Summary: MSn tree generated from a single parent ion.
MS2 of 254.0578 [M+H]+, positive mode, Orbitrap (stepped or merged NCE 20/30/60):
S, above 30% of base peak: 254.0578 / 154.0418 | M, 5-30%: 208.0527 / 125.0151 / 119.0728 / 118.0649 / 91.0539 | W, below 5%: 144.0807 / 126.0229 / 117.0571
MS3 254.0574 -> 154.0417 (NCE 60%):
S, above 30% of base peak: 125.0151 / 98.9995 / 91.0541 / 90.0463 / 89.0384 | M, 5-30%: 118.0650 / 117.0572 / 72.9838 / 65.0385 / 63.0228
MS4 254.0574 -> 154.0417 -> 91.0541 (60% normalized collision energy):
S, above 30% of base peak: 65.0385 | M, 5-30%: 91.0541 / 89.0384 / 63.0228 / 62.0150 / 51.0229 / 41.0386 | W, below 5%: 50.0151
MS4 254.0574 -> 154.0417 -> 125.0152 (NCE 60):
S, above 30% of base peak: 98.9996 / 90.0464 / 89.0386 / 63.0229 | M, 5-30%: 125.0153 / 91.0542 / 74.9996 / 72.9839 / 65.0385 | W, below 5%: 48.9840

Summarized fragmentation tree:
C12H13ClNO3+ -(C4H4O3)-> C8H9ClN+ -(CH2ClN)-> C7H7+
C12H13ClNO3+ -(C4H4O3)-> C8H9ClN+ -(CH3N)-> C7H6Cl+
Question: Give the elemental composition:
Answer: C12H12ClNO3
Question: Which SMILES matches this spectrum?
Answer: Cc1ccc(Cl)cc1N1CC(C(=O)O)CC1=O
